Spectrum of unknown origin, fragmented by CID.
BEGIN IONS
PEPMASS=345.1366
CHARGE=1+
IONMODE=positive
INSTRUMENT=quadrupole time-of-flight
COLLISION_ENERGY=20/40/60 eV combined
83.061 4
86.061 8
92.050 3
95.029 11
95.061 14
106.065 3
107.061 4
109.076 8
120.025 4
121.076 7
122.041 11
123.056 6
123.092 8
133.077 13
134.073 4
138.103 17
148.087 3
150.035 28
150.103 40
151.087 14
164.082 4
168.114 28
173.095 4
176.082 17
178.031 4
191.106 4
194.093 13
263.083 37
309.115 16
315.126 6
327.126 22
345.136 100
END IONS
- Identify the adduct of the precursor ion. [M+H]+
- Monoisotopic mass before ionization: 344.1285
- Elemental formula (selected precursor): C17H18FN4O3+
- Key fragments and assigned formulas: 327.126 C17H16FN4O2+, 263.083 C13H12FN2O3+, 150.035 C8H5FNO+
- Which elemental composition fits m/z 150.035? C8H5FNO+
- Neutral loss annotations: H2O (water) to 327.126
- Chemical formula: C17H17FN4O3
- Calc. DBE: 11
- Which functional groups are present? amide; benzene ring; pyrazole; aryl fluoride
- What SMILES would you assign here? Cn1nccc1C1OCCC1NC(=O)Cc1noc2ccc(F)cc12
